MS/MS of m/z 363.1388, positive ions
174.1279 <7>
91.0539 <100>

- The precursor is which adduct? [M+H]+
- What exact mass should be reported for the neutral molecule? 362.1317
- Possible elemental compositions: C20H24Cl2N2 (-0.4 ppm), C17H20FN4O2P (+2.0 ppm), C14H25ClF2O6 (+2.1 ppm), C18H23ClN4S (-4.6 ppm); 51 CHNOPSFCl formulas within 5 ppm
- Which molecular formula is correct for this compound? C20H24Cl2N2
- Key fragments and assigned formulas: 174.1279 C12H16N+, 91.0539 C7H7+
- Precursor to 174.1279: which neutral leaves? C8H9Cl2N
- Inferred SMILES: Clc1ccc(CCNC2CCN(Cc3ccccc3)CC2)c(Cl)c1
- Which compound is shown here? NAE-IN-M22
- MS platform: Orbitrap ID-X
- Energy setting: 60% (normalized)
